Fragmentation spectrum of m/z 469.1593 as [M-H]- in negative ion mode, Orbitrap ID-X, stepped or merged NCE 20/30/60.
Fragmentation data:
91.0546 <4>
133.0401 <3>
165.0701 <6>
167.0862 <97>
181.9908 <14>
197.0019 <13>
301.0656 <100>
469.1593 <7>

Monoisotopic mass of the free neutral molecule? 470.1664
Molecular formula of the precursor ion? C28H25N2O3S-
What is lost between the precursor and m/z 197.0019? C21H20
Give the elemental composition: C28H26N2O3S
Count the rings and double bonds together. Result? 17
In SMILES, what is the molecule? O=C(Nc1ccc(S(=O)(=O)NCCc2ccccc2)cc1)C(c1ccccc1)c1ccccc1
